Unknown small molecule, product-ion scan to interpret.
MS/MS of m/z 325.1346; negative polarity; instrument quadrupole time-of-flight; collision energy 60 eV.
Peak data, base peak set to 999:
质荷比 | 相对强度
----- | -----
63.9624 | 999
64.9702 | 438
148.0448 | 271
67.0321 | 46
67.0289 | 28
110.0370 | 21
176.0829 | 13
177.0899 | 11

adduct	[M-H]-
formula	C14H22N4O3S
smiles	O=C(c1cc[nH]n1)N1CCCC(S(=O)(=O)NC2CCCC2)C1
